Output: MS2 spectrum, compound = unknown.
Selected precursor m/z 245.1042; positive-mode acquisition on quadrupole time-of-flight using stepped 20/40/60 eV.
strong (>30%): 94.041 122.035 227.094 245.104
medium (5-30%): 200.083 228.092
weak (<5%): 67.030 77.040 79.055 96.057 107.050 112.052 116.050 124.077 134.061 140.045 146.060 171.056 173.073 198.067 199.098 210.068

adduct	[M+H]+
fragments	227.094 C12H11N4O+; 122.035 C5H4N3O+; 94.041 C4H4N3+
diagnostic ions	77.040 = phenyl
formula	C12H12N4O2
groups	amide, phenol, aniline nitrogen, benzene ring
smiles	c1(C(=O)Nc2cccc(C)c2O)nccnc1N
name	3-amino-N-(2-hydroxy-3-methylphenyl)pyrazine-2-carboxamide
